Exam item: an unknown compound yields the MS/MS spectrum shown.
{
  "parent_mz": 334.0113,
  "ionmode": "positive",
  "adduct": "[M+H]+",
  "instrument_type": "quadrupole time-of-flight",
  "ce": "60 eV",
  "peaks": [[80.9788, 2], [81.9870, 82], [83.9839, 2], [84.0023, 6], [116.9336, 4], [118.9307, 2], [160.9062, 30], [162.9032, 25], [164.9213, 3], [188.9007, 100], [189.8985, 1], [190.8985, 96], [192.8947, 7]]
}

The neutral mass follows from [M+H]+ as 334.0113 - 1.0073 = 333.0040 Da.
Allowing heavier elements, C12H16BrNO3S fits at +1.8 ppm (RDBE 5).
Going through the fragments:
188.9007 C5H2BrOS+, loss of C7H15NO2
160.9062 C4H2BrS+, loss of C8H15NO3
84.0023 C4H4S+, loss of C8H13BrNO3
81.9870 C4H2S+, loss of C8H15BrNO3
Hit: 2-{[(5-bromothiophen-3-yl)formamido]methyl}-2-ethylbutanoic acid, C12H16BrNO3S, O=C(NCC(CC)(CC)C(=O)O)c1csc(Br)c1
